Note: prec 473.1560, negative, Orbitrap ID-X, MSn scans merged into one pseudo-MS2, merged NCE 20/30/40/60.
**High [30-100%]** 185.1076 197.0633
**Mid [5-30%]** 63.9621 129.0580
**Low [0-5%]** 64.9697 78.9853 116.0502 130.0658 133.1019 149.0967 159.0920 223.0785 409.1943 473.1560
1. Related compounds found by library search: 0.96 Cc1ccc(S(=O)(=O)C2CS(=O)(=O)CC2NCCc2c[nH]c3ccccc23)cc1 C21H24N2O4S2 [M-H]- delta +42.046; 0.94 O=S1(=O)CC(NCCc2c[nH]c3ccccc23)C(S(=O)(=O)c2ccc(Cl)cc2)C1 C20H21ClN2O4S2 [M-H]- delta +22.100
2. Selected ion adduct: [M-H]-
3. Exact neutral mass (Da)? 474.1647
4. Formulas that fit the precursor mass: C25H29ClFN2O2P (-1.4 ppm), C21H26ClF3N4O3 (-2.7 ppm), C24H30N2O4S2 (-3.0 ppm); 163 CHNOPSFCl formulas within 5 ppm
5. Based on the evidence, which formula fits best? C24H30N2O4S2
6. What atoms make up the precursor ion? C24H29N2O4S2-
7. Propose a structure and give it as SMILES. CC(C)(C)c1ccc(S(=O)(=O)C2CS(=O)(=O)CC2NCCc2c[nH]c3ccccc23)cc1
